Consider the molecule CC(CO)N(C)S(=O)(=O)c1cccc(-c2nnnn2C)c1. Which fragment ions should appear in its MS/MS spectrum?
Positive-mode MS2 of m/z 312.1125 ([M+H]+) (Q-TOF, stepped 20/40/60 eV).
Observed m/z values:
big peaks, above 30% of base peak	211.054 254.071 [C9H12N5O2S+] 117.058 197.038
mid-size peaks, 5-30%	312.113 [C12H18N5O3S+] 131.061 269.096 294.102 [C12H16N5O2S+]
Ion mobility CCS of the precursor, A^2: 165.9
